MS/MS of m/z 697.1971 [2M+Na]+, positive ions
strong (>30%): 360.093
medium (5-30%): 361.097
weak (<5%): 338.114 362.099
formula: C16H14F3N3O2
instrument: Bruker timsTOF Pro 2
collision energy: 40 eV
ccs: 257.6
